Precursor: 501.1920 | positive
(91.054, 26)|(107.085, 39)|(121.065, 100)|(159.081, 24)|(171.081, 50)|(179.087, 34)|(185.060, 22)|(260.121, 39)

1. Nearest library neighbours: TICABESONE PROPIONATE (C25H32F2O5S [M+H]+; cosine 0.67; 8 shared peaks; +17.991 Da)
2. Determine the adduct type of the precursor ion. [M+H]+
3. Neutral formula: C25H31F3O5S
4. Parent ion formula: C25H32F3O5S+
5. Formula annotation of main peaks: 260.121 C16H17FO2+; 121.065 C8H9O+; 107.085 C8H11+
6. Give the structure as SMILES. CCC(=O)OC1(C(=O)SCF)C(C)CC2C3CC(F)C4=CC(=O)C=CC4(C)C3(F)C(O)CC21C
7. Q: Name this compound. Fluticasone propionate
8. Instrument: Orbitrap ID-X
9. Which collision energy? NCE 60
